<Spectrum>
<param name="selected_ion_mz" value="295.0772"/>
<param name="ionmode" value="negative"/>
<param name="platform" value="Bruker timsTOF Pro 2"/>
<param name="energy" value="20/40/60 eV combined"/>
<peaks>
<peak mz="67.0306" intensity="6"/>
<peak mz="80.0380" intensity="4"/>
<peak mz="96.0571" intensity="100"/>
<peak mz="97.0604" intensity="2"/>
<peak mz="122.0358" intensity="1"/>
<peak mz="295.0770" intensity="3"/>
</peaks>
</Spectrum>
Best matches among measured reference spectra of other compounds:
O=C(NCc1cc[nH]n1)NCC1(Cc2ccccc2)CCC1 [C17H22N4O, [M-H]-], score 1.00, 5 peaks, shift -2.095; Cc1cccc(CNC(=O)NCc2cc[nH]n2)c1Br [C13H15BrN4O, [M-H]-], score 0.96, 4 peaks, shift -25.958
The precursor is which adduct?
[M-H]-
Formulas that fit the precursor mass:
C11H21O5PS (-0.9 ppm), C13H14ClFN4O (+1.6 ppm), C12H14FN4O2P (+2.1 ppm), C10H12N6O5 (-8.2 ppm); 49 CHNOPSFCl formulas within 10 ppm
Molecular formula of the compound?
C13H14ClFN4O
MS2 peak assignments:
96.0571 C4H6N3-, 80.0380 C4H4N2-, 67.0306 C3H3N2-
Interpret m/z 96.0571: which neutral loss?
C9H7ClFNO
Hydrogen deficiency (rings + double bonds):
8
Translate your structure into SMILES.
CC(NC(=O)NCc1cc[nH]n1)c1ccc(Cl)c(F)c1
